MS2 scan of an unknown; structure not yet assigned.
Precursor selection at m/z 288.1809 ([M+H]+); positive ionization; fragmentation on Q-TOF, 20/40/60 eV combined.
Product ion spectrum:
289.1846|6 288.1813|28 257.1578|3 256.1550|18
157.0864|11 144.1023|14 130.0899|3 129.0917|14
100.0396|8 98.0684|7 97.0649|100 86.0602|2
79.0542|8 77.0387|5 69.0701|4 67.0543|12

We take [M+H]+, so the intact neutral weighs 288.1809 - 1.0073 = 287.1736 Da.
Against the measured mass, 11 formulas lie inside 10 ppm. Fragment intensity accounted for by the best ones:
C14H25NO5 +1.2 ppm, 89%
C15H21N5O -3.4 ppm, 61%
C15H26FNOS +6.0 ppm, 61%
C12H22FN5O2 -7.4 ppm, 78%
C13H26N3O2P -9.2 ppm, 78%
Taking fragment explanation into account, C14H25NO5 ranks highest (+1.2 ppm; RDBE 3).
With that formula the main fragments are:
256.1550 C13H22NO4+, loss of methanol (CH4O)
144.1023 C7H14NO2+, loss of C7H12O3
129.0917 C7H13O2+, loss of C7H13NO3
97.0649 C6H9O+, loss of C8H17NO4
67.0543 C5H7+, loss of C9H19NO5
Product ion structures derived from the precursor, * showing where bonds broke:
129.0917 *C1(COC)CCOCC1
97.0649 *CC1(*)CCOCC1
The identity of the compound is COCC1(C(=O)N2CC(OC)C(OC)C2)CCOCC1, formula C14H25NO5.
